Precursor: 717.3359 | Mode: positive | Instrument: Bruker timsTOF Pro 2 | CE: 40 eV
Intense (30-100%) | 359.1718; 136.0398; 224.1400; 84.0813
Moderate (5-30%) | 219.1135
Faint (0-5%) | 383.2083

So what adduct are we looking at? [2M+H]+. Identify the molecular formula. C18H22N4O4. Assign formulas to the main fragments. 359.1718 C18H23N4O4+; 224.1400 C11H18N3O2+; 219.1135 C12H15N2O2+; 136.0398 C7H6NO2+; 84.0813 C5H10N+. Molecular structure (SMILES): O1CCCC1c1nnc(C2CCCCN2C(=O)c2ccc(O)nc2C)o1. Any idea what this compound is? 6-methyl-5-(2-{5-[(2R)-oxolan-2-yl]-1,3,4-oxadiazol-2-yl}piperidine-1-carbonyl)pyridin-2-ol.
